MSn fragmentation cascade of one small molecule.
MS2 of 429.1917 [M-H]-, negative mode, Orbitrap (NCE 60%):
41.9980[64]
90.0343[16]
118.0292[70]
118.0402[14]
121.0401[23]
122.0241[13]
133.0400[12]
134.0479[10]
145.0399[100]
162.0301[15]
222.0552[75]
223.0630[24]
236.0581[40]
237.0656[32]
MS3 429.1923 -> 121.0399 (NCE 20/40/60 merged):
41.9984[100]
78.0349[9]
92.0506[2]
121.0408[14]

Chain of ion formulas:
C25H25N4O3- -(C19H20N2O2)-> C6H5N2O-
Which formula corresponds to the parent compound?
C25H26N4O3
Connectivity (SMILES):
CCCCCOc1ccc(C2Nc3ccccc3C(=O)N2NC(=O)c2ccncc2)cc1
